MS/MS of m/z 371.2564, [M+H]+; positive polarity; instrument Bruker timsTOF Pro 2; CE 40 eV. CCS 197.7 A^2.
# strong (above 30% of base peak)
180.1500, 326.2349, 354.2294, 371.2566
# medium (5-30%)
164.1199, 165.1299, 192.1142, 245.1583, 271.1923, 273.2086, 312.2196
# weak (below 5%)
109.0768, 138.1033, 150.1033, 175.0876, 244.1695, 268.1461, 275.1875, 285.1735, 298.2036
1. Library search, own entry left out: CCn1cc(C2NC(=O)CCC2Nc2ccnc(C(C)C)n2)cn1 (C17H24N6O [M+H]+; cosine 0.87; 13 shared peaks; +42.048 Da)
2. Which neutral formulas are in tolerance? C20H30N6O (+2.7 ppm), C16H36ClFN4O2 (-5.3 ppm), C14H35FN6O2S (-9.5 ppm); 26 CHNOPSFCl formulas within 10 ppm
3. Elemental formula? C20H30N6O
4. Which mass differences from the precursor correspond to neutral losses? H3N (ammonia) to 354.2294, CH3NO (formamide (or NH3 + CO)) to 326.2349
5. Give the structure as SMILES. CCn1cc(C2NC(=O)CCC2Nc2cc(C(C)C)nc(C(C)C)n2)cn1
